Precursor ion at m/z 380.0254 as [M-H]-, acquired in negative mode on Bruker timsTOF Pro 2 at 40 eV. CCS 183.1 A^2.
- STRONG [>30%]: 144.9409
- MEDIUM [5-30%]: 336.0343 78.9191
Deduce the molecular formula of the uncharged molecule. C15H16BrN3O4. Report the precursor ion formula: C15H15BrN3O4-. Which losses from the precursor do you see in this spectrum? CO2 (carbon dioxide) to 336.0343. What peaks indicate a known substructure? 78.9191 = bromide. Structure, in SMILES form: O=C(O)C1CCCCN1C(=O)c1ccc(Cn2cc(Br)cn2)o1.
